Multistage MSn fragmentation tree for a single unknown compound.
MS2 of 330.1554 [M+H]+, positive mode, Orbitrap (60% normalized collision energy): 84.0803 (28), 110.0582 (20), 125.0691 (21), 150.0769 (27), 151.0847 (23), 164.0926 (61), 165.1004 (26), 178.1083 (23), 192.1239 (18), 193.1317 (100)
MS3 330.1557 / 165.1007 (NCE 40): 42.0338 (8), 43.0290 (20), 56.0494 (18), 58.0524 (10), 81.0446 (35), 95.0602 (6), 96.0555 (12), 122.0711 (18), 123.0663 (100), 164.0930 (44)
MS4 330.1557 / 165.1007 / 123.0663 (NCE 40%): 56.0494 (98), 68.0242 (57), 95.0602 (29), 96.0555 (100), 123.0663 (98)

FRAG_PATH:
C16H20N5O3+, minus C9H9O3 gives C7H11N5+, minus C2H4N gives C5H7N4+
Formula	C16H19N5O3
Smiles	Nc1nc(COc2ccc3c(c2)OCO3)nc(N2CCCCC2)n1
